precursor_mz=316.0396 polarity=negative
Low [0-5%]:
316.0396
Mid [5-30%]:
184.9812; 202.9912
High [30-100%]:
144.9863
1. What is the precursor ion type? [M-H]-
2. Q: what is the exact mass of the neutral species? 317.0466
3. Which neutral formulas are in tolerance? C14H11N3O4S (-0.5 ppm), C13H13ClFNO5 (+0.8 ppm), C15H4FN7O (+2.3 ppm), C20H6F3N (+5.2 ppm); 73 CHNOPSFCl formulas within 10 ppm
4. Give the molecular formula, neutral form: C13H13ClFNO5
5. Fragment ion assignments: 184.9812 C8H3ClFO2-, 144.9863 C6H3ClFO-
6. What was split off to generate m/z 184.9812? C5H9NO3
7. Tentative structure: O=C(O)C1COCCN1C(=O)COc1ccc(F)cc1Cl
8. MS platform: Bruker timsTOF Pro 2
9. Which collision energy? 20 eV
10. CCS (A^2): 168.6
